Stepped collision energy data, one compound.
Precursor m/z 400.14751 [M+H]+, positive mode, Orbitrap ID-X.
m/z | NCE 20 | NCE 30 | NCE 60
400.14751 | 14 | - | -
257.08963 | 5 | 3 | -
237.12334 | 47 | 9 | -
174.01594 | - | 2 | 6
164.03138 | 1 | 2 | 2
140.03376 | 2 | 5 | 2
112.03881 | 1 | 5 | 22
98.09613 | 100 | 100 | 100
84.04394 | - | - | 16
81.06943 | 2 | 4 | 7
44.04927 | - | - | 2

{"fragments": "237.12334 C12H17N2O3+, 112.03881 C5H6NO2+, 98.09613 C6H12N+, 84.04394 C4H6NO+", "formula": "C18H20F3N3O4", "smiles": "O=C(CN1C(=O)CCC1=O)N1CCC(COc2cccc(C(F)(F)F)n2)CC1"}
